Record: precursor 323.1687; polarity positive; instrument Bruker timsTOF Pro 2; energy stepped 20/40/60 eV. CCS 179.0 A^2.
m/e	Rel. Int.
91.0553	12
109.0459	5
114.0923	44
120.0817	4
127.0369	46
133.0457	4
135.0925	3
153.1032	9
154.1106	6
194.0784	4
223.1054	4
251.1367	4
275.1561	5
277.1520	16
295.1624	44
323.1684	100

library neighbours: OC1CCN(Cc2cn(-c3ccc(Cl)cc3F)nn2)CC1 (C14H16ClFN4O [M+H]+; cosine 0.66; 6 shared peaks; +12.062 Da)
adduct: [M+H]+
formula: C16H20F2N4O
fragments: 127.0369 C7H5F2+; 114.0923 C6H12NO+
smiles: n1(CC(F)(F)c2ccccc2)cc(CN2CCC(O)CC2)nn1
